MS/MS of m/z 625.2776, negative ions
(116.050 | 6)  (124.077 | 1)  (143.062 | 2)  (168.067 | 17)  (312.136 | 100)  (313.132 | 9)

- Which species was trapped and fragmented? [2M-H]-
- Neutral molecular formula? C17H19N3O3
- Precursor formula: C34H37N6O6-
- Annotated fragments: 312.136 C17H18N3O3-, 168.067 C8H10NO3-
- Proposed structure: O=C(NC1CCC(C(=O)O)CC1)c1ccnn1-c1ccccc1
- Instrument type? Bruker timsTOF Pro 2
- Which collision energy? 20/40/60 eV combined
- Collision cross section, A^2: 244.1
